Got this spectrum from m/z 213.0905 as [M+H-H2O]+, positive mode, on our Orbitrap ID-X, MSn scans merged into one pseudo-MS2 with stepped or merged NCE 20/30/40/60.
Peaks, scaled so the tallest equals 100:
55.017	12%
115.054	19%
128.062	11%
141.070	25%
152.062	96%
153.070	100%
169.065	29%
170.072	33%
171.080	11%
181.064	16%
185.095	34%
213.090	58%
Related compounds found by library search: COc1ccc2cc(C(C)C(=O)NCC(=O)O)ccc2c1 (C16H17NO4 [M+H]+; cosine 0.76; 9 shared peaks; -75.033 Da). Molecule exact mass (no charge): 230.0943. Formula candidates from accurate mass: C12H16F2S (-1.3 ppm), C9H15ClN4O (+1.5 ppm), C14H14O3 (-2.2 ppm), C8H15N4O2P (+2.3 ppm), C9H14F4O2 (+3.5 ppm); 8 CHNOPSFCl formulas within 5 ppm. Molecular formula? C14H14O3. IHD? 8. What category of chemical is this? Phenylpropanoids and polyketides / Kavalactones. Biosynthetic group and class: Shikimates and Phenylpropanoids; Styrylpyrones. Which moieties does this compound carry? lactone; methoxy; benzene ring. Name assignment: Kawain. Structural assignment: COC1=CC(=O)OC(C=Cc2ccccc2)C1. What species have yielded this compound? Piper methysticum, Piper majusculum, Piper peltatum, Piper longum and others.
